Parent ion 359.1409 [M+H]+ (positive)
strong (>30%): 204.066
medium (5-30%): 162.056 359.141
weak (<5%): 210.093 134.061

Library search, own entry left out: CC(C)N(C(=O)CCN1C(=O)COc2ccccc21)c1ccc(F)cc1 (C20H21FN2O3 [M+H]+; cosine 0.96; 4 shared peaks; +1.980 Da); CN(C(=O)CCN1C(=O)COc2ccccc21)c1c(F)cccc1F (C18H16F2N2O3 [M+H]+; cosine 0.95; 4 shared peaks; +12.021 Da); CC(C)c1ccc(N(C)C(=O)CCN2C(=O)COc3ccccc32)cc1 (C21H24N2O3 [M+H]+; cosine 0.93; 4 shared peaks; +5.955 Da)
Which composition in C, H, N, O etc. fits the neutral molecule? C19H19FN2O4
Can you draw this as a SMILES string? c1(N(C)C(=O)CCN2C(=O)COc3ccccc32)ccc(OC)c(F)c1
Exam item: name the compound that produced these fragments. N-(3-fluoro-4-methoxyphenyl)-N-methyl-3-(3-oxo-3,4-dihydro-2H-1,4-benzoxazin-4-yl)propanamide
Instrument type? Bruker timsTOF Pro 2
Which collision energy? 20 eV
Collision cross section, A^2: 184.3
